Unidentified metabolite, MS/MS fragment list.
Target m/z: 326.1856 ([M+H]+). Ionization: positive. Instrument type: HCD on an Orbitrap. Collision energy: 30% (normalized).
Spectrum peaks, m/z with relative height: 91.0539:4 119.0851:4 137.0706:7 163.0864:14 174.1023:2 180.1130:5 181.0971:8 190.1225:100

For [M+H]+ the neutral molecule weighs 326.1856 - 1.0073 = 325.1783.
Neutral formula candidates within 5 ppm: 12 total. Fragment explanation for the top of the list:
C14H24ClN7 +0.5 ppm, 90%
C19H23N3O2 -2.2 ppm, 100%
C12H20FN9O +2.6 ppm, 95%
C11H25ClFN7O -3.0 ppm, 75%
With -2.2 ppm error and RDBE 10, C19H23N3O2 fits the fragments better than the alternatives.
Working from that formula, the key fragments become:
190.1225 C12H16NO+, loss of C7H8N2O
180.1130 C9H14N3O+, loss of C10H10O
163.0864 C9H11N2O+, loss of C10H13NO
137.0706 C7H9N2O+, loss of C12H15NO
119.0851 C9H11+, loss of C10H13N3O2
91.0539 C7H7+, loss of C12H17N3O2; benzyl/tropylium
Verdict: N-[2-(4-cyclopropyl-6-oxo-1,6-dihydropyrimidin-1-yl)ethyl]-2-phenylbutanamide, formula C19H23N3O2, SMILES CCC(C(=O)NCCn1cnc(C2CC2)cc1=O)c1ccccc1.
